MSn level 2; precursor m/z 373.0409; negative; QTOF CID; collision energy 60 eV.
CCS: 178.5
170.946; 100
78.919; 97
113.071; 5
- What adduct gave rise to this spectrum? [M+HCOO]-
- Exact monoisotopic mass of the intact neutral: 328.0423
- Which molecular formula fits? C13H17BrN2O3
- Precursor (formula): C14H18BrN2O5-
- Annotate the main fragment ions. 170.946 C6H4BrO-, 113.071 C5H9N2O-, 78.919 Br-
- SMILES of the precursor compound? CC(=O)NCC(=O)NCC(C)Oc1ccccc1Br
